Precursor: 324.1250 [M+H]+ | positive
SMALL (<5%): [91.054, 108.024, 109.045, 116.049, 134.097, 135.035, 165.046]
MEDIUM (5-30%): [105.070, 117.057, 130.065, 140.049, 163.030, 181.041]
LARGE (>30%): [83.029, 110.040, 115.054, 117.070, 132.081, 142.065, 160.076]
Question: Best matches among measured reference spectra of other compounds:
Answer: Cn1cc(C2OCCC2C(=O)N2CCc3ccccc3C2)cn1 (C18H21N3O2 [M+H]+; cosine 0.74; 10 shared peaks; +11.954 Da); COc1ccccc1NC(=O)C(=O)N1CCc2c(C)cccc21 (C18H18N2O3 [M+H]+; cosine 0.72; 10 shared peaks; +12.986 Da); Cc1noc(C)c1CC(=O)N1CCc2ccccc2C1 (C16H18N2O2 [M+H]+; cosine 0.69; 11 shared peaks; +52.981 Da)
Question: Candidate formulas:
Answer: C11H21F4NO3S (-0.3 ppm), C9H18FN7O3S (+0.4 ppm), C10H22N5O3PS (-1.2 ppm), C17H14FN5O (-1.6 ppm), C13H23Cl2N3O2 (+3.1 ppm); 23 CHNOPSFCl formulas within 5 ppm
Question: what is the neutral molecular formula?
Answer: C17H14FN5O
Question: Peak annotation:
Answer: 160.076 C10H10NO+, 142.065 C10H8N+, 132.081 C9H10N+, 117.070 C9H9+, 115.054 C9H7+
Question: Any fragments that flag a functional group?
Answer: 109.045 = fluorobenzyl, 91.054 = benzyl/tropylium
Question: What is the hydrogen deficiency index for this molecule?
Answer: 13
Question: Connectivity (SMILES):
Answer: O=C(c1nnn(-c2ccc(F)cc2)n1)N1CCc2ccccc2C1
Question: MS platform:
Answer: Orbitrap ID-X
Question: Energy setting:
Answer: NCE 60
